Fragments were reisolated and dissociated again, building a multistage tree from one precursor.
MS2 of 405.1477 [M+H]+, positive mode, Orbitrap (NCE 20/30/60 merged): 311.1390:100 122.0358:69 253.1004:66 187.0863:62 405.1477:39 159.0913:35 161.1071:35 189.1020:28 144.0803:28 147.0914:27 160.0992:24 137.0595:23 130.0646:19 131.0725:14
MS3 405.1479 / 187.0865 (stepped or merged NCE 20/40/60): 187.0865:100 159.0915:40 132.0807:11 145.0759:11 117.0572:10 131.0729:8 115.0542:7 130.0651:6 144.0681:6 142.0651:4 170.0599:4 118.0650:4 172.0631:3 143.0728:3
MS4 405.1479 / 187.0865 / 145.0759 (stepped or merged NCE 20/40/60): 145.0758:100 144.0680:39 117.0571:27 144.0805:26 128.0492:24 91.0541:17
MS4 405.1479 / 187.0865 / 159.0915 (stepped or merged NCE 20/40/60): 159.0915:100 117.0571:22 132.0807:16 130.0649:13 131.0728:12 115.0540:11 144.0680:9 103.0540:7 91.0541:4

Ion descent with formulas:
C20H25N2O5S+, minus C9H14O4S gives C11H11N2O+, minus C2H2O gives C9H9N2+
C20H25N2O5S+, minus C9H14O4S gives C11H11N2O+, minus CO gives C10H11N2+
Formula	C20H24N2O5S
Name	N-[1-(ethanesulfonyl)-1,2,3,4-tetrahydroquinolin-6-yl]-2-(2-methoxyphenoxy)acetamide
Smiles	CCS(=O)(=O)N1CCCc2cc(NC(=O)COc3ccccc3OC)ccc21
